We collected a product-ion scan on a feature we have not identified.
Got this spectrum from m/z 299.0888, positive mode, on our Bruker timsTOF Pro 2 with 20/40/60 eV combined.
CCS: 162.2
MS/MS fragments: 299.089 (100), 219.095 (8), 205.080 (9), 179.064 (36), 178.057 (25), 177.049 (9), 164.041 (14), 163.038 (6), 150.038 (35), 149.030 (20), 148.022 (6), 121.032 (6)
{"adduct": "[M+H]+", "formula": "C13H18N2O2S2", "groups": "sulfone, benzene ring, thiazole", "smiles": "Cc1cccc2nc(N(C)C(C)CS(C)(=O)=O)sc12"}
